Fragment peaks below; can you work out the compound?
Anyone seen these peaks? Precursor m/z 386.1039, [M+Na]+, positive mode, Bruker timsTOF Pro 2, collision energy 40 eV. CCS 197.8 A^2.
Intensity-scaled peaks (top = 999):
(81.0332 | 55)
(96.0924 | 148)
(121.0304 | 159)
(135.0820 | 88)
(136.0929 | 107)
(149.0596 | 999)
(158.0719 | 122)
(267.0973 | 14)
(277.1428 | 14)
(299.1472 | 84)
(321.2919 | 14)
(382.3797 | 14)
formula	C18H21NO5S
groups	amide; benzene ring; furan
smiles	CCOc1ccc(C(=O)N(Cc2ccco2)C2CCS(=O)(=O)C2)cc1
